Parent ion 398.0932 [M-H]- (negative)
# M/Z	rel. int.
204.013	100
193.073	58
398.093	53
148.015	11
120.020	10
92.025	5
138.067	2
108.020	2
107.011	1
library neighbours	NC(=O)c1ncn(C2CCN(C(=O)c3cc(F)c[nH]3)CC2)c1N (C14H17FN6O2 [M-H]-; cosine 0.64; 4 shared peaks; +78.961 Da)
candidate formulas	C10H25Cl2FN5O4P (-0.1 ppm), C18H14F5N3O2 (-0.4 ppm), C18H17N5O4S (+0.9 ppm), C20H19Cl2N5 (-3.2 ppm), C16H14FN9OS (-5.3 ppm); 173 CHNOPSFCl formulas within 10 ppm
formula	C18H17N5O4S
precursor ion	C18H16N5O4S-
smiles	CN(C)C(=O)Cn1cc(NC(=O)c2cnc(-c3ccc4c(c3)OCO4)s2)cn1
instrument	Bruker timsTOF Pro 2
collision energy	20/40/60 eV combined
ccs	204.9
